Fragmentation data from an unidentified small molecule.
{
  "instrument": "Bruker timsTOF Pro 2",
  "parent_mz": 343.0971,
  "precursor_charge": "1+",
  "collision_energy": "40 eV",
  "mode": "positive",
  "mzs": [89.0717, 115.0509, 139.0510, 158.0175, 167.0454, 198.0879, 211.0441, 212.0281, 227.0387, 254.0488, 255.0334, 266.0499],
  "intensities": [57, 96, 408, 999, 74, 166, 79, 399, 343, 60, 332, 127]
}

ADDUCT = [M+H]+
FORMULA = C14H16ClFN4O3
SMILES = CNC(=O)CNC(=O)NC1CCN(c2ccc(F)c(Cl)c2)C1=O
